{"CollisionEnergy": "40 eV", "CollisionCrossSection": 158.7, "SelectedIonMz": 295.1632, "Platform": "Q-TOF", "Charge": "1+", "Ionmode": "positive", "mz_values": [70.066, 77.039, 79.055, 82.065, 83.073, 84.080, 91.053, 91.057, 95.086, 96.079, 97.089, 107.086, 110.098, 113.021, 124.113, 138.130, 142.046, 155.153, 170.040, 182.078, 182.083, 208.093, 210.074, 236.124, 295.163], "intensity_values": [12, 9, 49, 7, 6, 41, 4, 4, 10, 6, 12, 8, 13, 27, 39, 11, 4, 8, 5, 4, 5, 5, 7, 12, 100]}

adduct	[M+H]+
neutral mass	294.1555
precursor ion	C13H22F3N2O2+
fragments	236.124 C11H17F3NO+; 124.113 C8H14N+; 113.021 C3H4F3O+; 110.098 C7H12N+; 97.089 C6H11N+; 84.080 C5H10N+; 79.055 C6H7+; 70.066 C4H8N+
diagnostic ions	70.066 = pyrrolinium (proline/pyrrolidine immonium)
formula	C13H21F3N2O2
rdbe	3
groups	amide, tertiary amine, pyrrolidine, trifluoromethyl
smiles	CN1CCCC1C1CCCN1C(=O)COCC(F)(F)F
